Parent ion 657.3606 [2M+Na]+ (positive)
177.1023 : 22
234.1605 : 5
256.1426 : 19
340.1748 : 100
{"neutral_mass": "317.1852", "formula": "C16H23N5O2", "fragments": "340.1748 C16H23N5NaO2+; 256.1426 C13H19N3NaO+; 234.1605 C13H20N3O+; 177.1023 C10H13N2O+", "name": "3-cyclohexyl-N-[2-(5-methyl-1,2,4-oxadiazol-3-yl)propan-2-yl]-1H-pyrazole-5-carboxamide", "smiles": "Cc1nc(C(C)(C)NC(=O)c2cc(C3CCCCC3)[nH]n2)no1", "instrument": "Bruker timsTOF Pro 2", "collision_energy": "60 eV", "ccs": "260.7"}
